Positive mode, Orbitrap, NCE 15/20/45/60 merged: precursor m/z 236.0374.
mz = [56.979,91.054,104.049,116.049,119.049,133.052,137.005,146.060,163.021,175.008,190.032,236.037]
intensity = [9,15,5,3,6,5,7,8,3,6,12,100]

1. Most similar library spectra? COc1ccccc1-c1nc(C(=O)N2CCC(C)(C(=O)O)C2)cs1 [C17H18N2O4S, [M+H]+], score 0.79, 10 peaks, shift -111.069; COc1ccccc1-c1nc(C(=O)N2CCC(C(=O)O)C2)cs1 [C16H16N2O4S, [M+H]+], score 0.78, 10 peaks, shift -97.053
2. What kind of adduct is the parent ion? [M+H]+
3. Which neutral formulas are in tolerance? C9H11F2NS2 (+0.1 ppm), C11H9NO3S (-0.8 ppm), C9H3F2N5O (-1.9 ppm), C6H12F3NOS2 (-4.8 ppm); 10 CHNOPSFCl formulas within 5 ppm
4. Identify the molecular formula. C11H9NO3S
5. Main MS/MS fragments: 190.032 C10H8NOS+; 175.008 C9H5NOS+; 91.054 C7H7+
6. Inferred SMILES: c1cccc(-c2nc(C(=O)O)cs2)c1OC
